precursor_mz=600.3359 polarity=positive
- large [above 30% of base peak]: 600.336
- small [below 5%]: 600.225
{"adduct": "[M+Na]+", "candidate_formulas": "C31H52N3O3PS (0.0 ppm), C25H51F4N5OS2 (-0.8 ppm), C29H47N5O7 (-1.5 ppm), C36H49FNO2P (-3.1 ppm); 106 CHNOPSFCl formulas within 5 ppm", "formula": "C29H47N5O7", "instrument": "Orbitrap ID-X", "collision_energy": "NCE 20"}
